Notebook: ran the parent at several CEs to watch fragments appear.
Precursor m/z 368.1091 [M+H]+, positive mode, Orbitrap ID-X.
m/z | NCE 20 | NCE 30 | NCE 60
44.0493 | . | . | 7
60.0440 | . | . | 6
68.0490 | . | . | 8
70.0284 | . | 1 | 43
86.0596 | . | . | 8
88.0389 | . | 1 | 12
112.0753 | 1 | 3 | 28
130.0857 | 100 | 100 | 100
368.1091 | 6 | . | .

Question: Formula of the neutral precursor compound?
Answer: C16H21N3O3S2
Question: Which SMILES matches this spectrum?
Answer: O=C(CCCSc1nc2sc3c(c2c(=O)[nH]1)CCCC3)NCCO
